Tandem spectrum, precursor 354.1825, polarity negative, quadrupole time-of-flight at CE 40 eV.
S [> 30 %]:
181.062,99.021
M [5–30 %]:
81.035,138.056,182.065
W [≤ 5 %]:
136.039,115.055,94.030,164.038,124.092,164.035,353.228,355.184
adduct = [M-H]-
formula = C20H25N3O3
fragments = 181.062 C8H9N2O3-, 138.056 C7H8NO2-, 99.021 C3H3N2O2-, 81.035 C5H5O-
smiles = C1(CNC(=O)CNC(=O)c2ccoc2C)(N(C)C)Cc2ccccc2C1
name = N-{[2-(dimethylamino)-2,3-dihydro-1H-inden-2-yl]methyl}-2-[(2-methylfuran-3-yl)formamido]acetamide
